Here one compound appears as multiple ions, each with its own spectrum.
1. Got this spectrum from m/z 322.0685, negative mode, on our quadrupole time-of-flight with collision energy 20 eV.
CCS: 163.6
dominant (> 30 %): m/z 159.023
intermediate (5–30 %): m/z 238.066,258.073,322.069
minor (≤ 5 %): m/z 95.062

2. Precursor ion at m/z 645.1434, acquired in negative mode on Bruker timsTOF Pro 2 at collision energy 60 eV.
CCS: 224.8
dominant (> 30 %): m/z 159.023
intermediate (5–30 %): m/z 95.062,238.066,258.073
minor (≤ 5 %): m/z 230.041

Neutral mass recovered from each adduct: 323.0758 from 322.0685 as [M-H]-, 323.0753 from 645.1434 as [2M-H]-.
1. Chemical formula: C11H15F2N3O4S
2. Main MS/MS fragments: from the [2M-H]- precursor, 159.023 C5H7N2O2S-; 95.062 C5H7N2-
3. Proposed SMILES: CCn1cc(S(=O)(=O)N2CCC(C(=O)O)C(F)(F)C2)cn1
